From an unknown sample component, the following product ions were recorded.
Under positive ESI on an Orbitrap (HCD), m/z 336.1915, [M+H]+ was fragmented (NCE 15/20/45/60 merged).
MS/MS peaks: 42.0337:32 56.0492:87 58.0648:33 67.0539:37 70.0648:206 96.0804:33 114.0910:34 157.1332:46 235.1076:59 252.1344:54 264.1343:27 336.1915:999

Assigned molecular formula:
C17H25N3O4
Structure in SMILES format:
COc1cc(NC(=O)NC2CN(C3CCOCC3)C2)cc(OC)c1
Which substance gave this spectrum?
1-(3,5-Dimethoxyphenyl)-3-[1-(oxan-4-yl)azetidin-3-yl]urea
